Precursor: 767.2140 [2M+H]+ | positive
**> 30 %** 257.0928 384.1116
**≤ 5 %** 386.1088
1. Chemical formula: C20H18ClN3O3
2. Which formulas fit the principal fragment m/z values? 384.1116 C20H19ClN3O3+
3. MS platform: Bruker timsTOF Pro 2
4. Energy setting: 20/40/60 eV combined
5. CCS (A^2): 270.6
